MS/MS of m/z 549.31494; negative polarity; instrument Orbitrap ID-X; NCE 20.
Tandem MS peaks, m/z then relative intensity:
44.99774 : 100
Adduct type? [M+HCOO]-. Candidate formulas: C24H40N8O4 (-1.0 ppm), C23H48Cl2F2N4O (-1.2 ppm), C24H42F6N2O2 (+3.3 ppm), C17H45N8O7P (+3.7 ppm); 59 CHNOPSFCl formulas within 5 ppm. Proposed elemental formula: C24H40N8O4. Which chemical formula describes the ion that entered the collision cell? C25H41N8O6-. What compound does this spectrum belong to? dipyridamole. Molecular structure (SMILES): OCCN(CCO)c1nc(N2CCCCC2)c2nc(N(CCO)CCO)nc(N3CCCCC3)c2n1. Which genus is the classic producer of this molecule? Prangos.
